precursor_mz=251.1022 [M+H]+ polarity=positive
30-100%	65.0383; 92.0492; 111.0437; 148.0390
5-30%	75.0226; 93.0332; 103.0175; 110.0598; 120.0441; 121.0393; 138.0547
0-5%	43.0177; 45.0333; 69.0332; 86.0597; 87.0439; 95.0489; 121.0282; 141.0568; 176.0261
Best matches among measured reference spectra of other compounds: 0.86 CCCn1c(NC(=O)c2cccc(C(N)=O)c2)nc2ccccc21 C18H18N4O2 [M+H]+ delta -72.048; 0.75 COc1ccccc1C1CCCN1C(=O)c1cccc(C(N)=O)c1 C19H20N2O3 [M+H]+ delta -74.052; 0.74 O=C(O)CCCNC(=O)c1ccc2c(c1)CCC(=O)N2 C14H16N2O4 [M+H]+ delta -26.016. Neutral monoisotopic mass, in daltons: 250.0954. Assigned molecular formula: C12H14N2O4. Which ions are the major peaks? 148.0390 C8H6NO2+, 103.0175 C7H3O+, 92.0492 C6H6N+. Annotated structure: NC(=O)c1cccc(C(=O)NCCCC(=O)O)c1. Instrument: Orbitrap ID-X. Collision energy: NCE 60.
